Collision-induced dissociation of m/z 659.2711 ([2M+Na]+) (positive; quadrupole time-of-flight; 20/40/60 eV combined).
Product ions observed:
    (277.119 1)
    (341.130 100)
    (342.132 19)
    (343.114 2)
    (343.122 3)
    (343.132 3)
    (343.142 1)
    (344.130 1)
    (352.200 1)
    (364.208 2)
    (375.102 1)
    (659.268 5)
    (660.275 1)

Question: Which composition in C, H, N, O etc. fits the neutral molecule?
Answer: C17H22N2O2S
Question: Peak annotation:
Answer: 341.130 C17H22N2NaO2S+
